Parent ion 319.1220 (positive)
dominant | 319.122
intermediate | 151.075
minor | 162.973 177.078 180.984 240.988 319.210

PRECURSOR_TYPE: [M+H]+. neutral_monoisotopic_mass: 318.1150. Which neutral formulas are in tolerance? C15H18N4O2S (-1.0 ppm), C12H16F2N4O4 (+2.4 ppm), C16H19N2O3P (+4.4 ppm); 28 CHNOPSFCl formulas within 5 ppm. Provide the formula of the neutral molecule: C15H18N4O2S. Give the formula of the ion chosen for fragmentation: C15H19N4O2S+. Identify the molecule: 6-(3,4-dimethoxybenzyl)-3-isopropyl[1,2,4]triazolo[3,4-b][1,3,4]thiadiazole. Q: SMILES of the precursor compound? COc1ccc(Cc2nn3c(C(C)C)nnc3s2)cc1OC. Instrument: Orbitrap ID-X. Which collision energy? NCE 20.
